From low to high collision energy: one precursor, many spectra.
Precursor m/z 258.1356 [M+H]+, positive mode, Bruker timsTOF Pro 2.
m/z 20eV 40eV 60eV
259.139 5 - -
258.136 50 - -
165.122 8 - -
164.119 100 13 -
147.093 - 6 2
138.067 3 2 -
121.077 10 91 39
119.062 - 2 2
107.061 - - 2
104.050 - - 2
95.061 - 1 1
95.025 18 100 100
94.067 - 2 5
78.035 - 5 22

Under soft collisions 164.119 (C9H14N3+) leads; under hard collisions 95.025 (C4H3N2O+) leads.
Q: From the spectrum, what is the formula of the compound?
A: C13H15N5O
Q: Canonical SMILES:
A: O=C(c1cn[nH]c1)N1CCN(c2ccccn2)CC1
